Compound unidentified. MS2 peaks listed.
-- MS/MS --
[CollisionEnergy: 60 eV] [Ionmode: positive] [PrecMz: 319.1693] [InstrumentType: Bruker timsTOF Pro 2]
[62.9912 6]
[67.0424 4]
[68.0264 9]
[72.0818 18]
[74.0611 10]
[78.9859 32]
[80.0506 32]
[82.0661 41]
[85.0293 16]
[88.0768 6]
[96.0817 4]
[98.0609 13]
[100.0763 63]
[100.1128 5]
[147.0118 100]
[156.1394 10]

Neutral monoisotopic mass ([M+H]+): 319.1693 - 1.0073 = 318.1620 Da
Candidate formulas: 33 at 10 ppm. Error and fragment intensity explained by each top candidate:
C12H20F2N6O2 +1.4 ppm, 90%
C14H26N2O4S +2.2 ppm, 100%
C14H23FN2O5 +9.2 ppm, 90%
C14H26N2O4S explains m/z 78.9859 as CH3O2S+, a fragment for which C12H20F2N6O2 has no subformula.
Top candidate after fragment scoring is C14H26N2O4S at +2.2 ppm with RDBE 3.
Explained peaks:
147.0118 C5H7O3S+, loss of C9H20N2O
100.0763 C5H10NO+, loss of C9H17NO3S; methylene-morpholinium
85.0293 C4H5O2+, loss of C10H22N2O2S
82.0661 C5H8N+, loss of C9H19NO4S
80.0506 C5H6N+, loss of C9H21NO4S
78.9859 CH3O2S+, loss of C13H24N2O2
72.0818 C4H10N+, loss of C10H17NO4S
Structural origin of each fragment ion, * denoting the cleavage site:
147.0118 *C(=O)C1(S(C)(=O)=O)CC1
78.9859 *S(C)(=O)=O
72.0818 *N(*)CC(C)C
The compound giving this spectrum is 1-methanesulfonyl-N-{[4-(2-methylpropyl)morpholin-2-yl]methyl}cyclopropane-1-carboxamide, C14H26N2O4S, SMILES CC(C)CN1CCOC(CNC(=O)C2(S(C)(=O)=O)CC2)C1.
